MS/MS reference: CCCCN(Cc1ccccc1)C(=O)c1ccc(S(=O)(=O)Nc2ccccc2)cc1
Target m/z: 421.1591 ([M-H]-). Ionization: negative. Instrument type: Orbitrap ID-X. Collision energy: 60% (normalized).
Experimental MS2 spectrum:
41.9983 (rel. 15); 91.0426 (rel. 19); 92.0505 (rel. 47); 122.0247 (rel. 8); 148.0405 (rel. 6); 166.0661 (rel. 18); 167.0740 (rel. 31); 168.0818 (rel. 19); 170.0611 (rel. 13); 198.0557 (rel. 5); 223.0873 (rel. 100); 231.0353 (rel. 19); 237.1028 (rel. 39); 265.1334 (rel. 5); 287.0487 (rel. 20); 301.0641 (rel. 5)
